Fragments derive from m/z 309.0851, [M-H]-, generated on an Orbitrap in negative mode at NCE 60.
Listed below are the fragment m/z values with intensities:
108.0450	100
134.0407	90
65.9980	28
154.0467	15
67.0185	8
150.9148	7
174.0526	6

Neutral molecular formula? C15H13F3N2O2
Structure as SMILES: Cc1cc(NC(=O)C(C#N)=C(O)C2CC2)ccc1C(F)(F)F
Structure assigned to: Laflunimus
